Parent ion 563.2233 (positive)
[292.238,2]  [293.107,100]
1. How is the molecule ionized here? [2M+Na]+
2. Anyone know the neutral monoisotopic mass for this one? 270.1168
3. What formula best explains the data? C16H15FN2O
4. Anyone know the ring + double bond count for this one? 10
5. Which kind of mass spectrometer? Bruker timsTOF Pro 2
6. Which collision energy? 60 eV
7. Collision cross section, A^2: 226.3
